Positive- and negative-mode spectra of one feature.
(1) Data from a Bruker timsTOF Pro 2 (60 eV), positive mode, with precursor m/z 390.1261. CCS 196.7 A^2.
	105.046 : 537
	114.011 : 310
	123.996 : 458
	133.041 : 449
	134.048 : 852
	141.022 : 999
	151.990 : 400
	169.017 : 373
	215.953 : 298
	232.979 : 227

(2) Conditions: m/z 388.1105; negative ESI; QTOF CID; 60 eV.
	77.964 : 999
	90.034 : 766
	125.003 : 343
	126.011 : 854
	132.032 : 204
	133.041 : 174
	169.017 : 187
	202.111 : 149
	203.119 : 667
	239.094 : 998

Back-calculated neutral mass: 389.1188 from 390.1261 as [M+H]+; 389.1178 from 388.1105 as [M-H]-.
FORMULA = C16H24ClN3O4S
FRAGMENTS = from the [M+H]+ precursor, 215.953 C7H3ClNO3S+; 169.017 C7H6ClN2O+; 151.990 C7H3ClNO+
SMILES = O=S(=O)(Nc1ccc(C(=O)NC(C)(C)CC)c(Cl)c1)N1CC(OC)C1
